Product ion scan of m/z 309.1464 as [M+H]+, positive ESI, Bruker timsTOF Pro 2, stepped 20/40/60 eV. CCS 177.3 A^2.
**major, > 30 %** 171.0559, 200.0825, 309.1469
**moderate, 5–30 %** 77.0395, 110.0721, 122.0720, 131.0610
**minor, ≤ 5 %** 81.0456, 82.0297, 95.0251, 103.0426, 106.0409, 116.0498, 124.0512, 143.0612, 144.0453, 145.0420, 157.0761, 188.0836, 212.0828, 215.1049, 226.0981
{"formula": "C16H16N6O", "rdbe": "12", "smiles": "Cc1nc(C2CN(c3nccc(Oc4ccccc4)n3)C2)n[nH]1"}
